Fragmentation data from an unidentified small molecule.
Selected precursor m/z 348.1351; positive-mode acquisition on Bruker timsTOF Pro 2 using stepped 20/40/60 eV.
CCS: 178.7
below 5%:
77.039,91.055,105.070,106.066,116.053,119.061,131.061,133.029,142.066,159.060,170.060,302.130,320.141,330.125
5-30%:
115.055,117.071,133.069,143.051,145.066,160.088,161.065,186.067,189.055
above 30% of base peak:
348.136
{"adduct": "[M+H]+", "formula": "C20H17N3O3", "smiles": "CC1(C(=O)Nc2ccnn2-c2ccccc2)Cc2ccccc2C(=O)O1"}
